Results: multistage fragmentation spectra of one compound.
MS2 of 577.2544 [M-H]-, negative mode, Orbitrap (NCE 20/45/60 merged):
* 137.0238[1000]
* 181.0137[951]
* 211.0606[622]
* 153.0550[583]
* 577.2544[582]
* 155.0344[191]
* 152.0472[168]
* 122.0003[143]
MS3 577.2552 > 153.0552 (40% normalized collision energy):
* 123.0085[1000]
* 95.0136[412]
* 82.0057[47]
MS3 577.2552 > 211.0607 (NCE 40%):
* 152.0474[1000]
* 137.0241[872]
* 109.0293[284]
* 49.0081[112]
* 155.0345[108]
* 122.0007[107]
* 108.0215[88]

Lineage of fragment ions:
C32H37N2O8- -(C24H28N2O5)-> C8H9O3-
C32H37N2O8- -(C22H26N2O3)-> C10H11O5-
{"formula": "C32H38N2O8", "class": "Yohimbine alkaloids", "np_class": "Alkaloids > Tryptophan alkaloids", "smiles": "COC(=O)C1C2CC3c4[nH]c5ccccc5c4CCN3CC2CC(OC(=O)c2cc(OC)c(OC)c(OC)c2)C1OC", "name": "Deserpidine", "reported_from": "Rauvolfia tetraphylla, Rauvolfia serpentina"}
